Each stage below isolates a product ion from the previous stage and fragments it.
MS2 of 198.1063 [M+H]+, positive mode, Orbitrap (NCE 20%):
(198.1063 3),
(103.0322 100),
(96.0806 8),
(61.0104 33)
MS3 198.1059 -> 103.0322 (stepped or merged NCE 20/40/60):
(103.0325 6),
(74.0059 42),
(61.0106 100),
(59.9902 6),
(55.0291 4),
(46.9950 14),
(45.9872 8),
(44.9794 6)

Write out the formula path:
C9H16N3S+ -(C6H9N)-> C3H7N2S+
Question: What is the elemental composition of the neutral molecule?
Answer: C9H15N3S
Question: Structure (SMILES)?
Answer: C#CC(C)(C)N1CN=C(SC)NC1
